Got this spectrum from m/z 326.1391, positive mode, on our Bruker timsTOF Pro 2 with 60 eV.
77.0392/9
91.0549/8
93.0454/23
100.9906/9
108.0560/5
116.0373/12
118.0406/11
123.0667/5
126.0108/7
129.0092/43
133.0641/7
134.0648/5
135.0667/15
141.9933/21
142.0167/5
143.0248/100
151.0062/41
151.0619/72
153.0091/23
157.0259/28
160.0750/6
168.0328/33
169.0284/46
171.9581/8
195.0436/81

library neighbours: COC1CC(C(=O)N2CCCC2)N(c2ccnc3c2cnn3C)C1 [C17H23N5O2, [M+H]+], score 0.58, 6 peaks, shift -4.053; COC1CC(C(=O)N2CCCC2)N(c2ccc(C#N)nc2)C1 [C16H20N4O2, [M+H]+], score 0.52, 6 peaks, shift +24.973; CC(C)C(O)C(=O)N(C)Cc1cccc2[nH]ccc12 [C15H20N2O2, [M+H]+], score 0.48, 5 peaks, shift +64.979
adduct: [M+H]+
formula: C14H20ClN5O2
fragments: 195.0436 C8H8ClN4+; 168.0328 C7H7ClN3+; 151.0619 C6H7N4O+; 135.0667 C6H7N4+; 93.0454 C5H5N2+
smiles: N1(c2ncnc(N)c2Cl)CC(OC)CC1C(=O)N1CCCC1
